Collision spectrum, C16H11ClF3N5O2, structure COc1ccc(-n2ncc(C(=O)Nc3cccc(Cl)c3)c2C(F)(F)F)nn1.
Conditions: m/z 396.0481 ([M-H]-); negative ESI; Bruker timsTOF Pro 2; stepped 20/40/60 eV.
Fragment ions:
109.029 ... 35%;
112.008 ... 26%;
158.019 ... 11%;
158.023 ... 61%;
173.008 ... 18%;
173.046 ... 34% (C8H5N4O-);
186.030 ... 5%;
189.022 ... 5%;
192.024 ... 35%;
201.011 ... 6%;
212.010 ... 11%;
216.040 ... 31%;
223.043 ... 27% (C9H5F2N4O-);
226.024 ... 15%;
239.021 ... 29%;
243.051 ... 100%;
269.029 ... 56%;
396.049 ... 82% (C16H10ClF3N5O2-)
CCS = 196.5
